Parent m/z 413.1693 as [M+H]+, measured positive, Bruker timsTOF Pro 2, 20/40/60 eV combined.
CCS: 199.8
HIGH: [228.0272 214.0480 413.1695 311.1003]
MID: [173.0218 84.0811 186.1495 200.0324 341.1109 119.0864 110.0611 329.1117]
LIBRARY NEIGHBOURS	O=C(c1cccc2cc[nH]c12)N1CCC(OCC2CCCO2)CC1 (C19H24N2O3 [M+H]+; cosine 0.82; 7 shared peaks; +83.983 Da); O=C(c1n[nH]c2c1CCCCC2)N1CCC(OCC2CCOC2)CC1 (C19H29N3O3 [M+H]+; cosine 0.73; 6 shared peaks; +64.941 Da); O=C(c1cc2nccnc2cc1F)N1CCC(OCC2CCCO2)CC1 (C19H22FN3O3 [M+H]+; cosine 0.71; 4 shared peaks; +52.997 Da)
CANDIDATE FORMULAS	C22H27ClF2O3 (+0.8 ppm), C20H23F3N2O4 (+2.5 ppm), C16H22F2N8OS (+3.6 ppm), C10H27F2N6O7P (-6.5 ppm), C18H25FN4O4S (+9.6 ppm); 152 CHNOPSFCl formulas within 10 ppm
FORMULA	C20H23F3N2O4
DIAGNOSTIC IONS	84.0811 = tetrahydropyridinium (piperidine type)
SMILES	O=C(c1cc2ccc(OC(F)(F)F)cc2[nH]1)N1CCC(OC2CCOCC2)CC1
NAME	2-[4-(oxan-4-yloxy)piperidine-1-carbonyl]-6-(trifluoromethoxy)-1H-indole
